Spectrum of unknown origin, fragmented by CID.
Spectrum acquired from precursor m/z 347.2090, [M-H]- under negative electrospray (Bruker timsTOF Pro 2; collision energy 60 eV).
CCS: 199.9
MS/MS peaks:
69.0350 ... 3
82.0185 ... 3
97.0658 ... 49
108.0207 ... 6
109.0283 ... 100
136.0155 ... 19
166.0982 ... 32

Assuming [M-H]-, subtracting the adduct gives 347.2090 + 1.0073 = 348.2163 Da for the neutral.
Candidates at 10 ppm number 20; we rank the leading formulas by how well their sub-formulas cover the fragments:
C18H28N4O3 +0.4 ppm, 100%
C16H33N2O4P -4.4 ppm, 100%
C16H27F3N4O +7.4 ppm, 100%
C14H24N10O +8.1 ppm, 100%
Fragments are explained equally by C18H28N4O3 and C14H24N10O; identified formula C18H28N4O3 (+0.4 ppm, RDBE 7).
Here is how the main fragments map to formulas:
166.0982 C8H12N3O-, loss of C10H15NO2
136.0155 C5H2N3O2-, loss of C13H25NO
109.0283 C6H5O2-, loss of C12H22N4O
108.0207 C4H2N3O-, loss of C14H25NO2
97.0658 C6H9O-, loss of C12H18N4O2
Structure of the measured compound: 4-cyclobutyl-4-hydroxy-N-[6-(2-methylpropoxy)pyrimidin-4-yl]piperidine-1-carboxamide, C18H28N4O3, CC(C)COc1cc(NC(=O)N2CCC(O)(C3CCC3)CC2)ncn1.
